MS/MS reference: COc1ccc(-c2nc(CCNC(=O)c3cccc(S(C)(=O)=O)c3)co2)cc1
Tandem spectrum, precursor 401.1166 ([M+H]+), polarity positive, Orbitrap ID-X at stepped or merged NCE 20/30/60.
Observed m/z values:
# s (over 30%)
134.0598; 202.0864
# m (5 to 30%)
69.0331; 174.0914; 401.1165
# w (up to 5%)
121.0645; 135.0439; 183.0111
